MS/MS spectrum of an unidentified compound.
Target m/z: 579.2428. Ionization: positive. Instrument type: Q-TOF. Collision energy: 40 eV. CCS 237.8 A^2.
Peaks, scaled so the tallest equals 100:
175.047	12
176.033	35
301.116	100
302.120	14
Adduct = [2M+Na]+
Formula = C14H18N2O4
Name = 1-(2-methoxypyridine-3-amido)cyclohexane-1-carboxylic acid
Smiles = COc1ncccc1C(=O)NC1(C(=O)O)CCCCC1
